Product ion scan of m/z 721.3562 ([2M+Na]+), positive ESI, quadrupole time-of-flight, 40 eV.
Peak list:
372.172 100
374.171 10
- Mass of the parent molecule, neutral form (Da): 349.1824
- Which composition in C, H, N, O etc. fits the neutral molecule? C18H27N3O2S
